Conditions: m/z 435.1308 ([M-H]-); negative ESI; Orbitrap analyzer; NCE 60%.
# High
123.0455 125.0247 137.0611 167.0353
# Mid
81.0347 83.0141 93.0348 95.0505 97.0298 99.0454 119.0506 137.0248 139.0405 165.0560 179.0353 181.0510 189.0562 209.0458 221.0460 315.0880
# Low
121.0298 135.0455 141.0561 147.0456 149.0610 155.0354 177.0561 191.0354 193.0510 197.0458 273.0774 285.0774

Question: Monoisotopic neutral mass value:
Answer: 436.1369
Question: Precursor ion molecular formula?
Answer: C21H23O10-
Question: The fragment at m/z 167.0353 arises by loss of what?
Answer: C13H16O6
Question: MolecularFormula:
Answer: C21H24O10
Question: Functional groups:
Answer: ketone; phenol; alcohol; benzene ring
Question: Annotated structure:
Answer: OCC1OC(c2c(O)cc(O)c(C(=O)CCc3ccc(O)cc3)c2O)C(O)C(O)C1O
Question: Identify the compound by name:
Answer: Nothofagin
Question: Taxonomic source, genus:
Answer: Aspalathus
